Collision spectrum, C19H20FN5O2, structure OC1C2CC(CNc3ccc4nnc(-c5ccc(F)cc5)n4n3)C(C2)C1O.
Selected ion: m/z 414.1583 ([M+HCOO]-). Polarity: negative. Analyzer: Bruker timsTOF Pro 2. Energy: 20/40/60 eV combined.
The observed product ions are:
High: 368.153. Mid: 213.058,228.070. Low: 188.063,338.142,366.138,185.052,186.047.
